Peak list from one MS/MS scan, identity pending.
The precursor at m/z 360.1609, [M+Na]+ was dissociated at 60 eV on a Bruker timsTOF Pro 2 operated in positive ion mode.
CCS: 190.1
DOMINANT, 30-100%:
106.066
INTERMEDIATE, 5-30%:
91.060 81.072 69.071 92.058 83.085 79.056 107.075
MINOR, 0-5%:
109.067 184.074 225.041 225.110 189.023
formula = C18H27NO3S
smiles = CC1CC(C(=O)Nc2ccccc2CS(C)(=O)=O)CC(C)(C)C1
name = N-[2-(methanesulfonylmethyl)phenyl]-3,3,5-trimethylcyclohexane-1-carboxamide
